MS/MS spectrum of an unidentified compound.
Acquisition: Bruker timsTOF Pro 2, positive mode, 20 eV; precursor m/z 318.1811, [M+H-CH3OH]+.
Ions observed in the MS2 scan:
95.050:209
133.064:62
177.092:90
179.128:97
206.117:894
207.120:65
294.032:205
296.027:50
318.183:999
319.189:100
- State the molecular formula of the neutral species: C18H27N3O4
- Assigned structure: COCc1ccc(CNC(c2nc(C(C)C)no2)C2CCOCC2)o1
